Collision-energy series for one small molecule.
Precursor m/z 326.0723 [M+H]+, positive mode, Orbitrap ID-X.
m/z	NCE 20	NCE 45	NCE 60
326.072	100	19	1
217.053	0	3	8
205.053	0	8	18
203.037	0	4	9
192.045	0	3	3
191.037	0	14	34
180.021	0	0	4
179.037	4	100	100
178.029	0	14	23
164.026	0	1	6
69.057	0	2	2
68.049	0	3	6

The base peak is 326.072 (C14H17ClN3O2S+) when the collision energy is low and 179.037 (C9H8ClN2+) when it is high.
fragments	205.053 C11H10ClN2+; 191.037 C10H8ClN2+; 179.037 C9H8ClN2+
formula	C14H16ClN3O2S
smiles	CS(=O)(=O)N1CCN(c2ccc3cc(Cl)ccc3n2)CC1
name	6-chloro-2-(4-methanesulfonylpiperazin-1-yl)quinoline
